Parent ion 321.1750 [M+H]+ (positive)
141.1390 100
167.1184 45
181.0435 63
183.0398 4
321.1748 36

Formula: C16H24N4OS
Smiles: CCSc1ccc(NC(=O)N2CCC3CCC(C2)N3C)cn1
Name: N-[6-(ethylsulfanyl)pyridin-3-yl]-9-methyl-3,9-diazabicyclo[4.2.1]nonane-3-carboxamide
Instrument: Bruker timsTOF Pro 2
Collision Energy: 20 eV
Ccs: 182.8
